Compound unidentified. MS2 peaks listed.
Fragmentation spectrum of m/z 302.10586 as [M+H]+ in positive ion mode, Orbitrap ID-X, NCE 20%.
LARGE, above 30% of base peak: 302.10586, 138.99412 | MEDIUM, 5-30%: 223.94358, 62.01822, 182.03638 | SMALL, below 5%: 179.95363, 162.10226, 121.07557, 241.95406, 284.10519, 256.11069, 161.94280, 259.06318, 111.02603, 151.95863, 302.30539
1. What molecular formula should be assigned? C16H16ClN3O
2. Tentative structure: O=C(c1ccccc1Cl)N1CCN(c2ccccn2)CC1
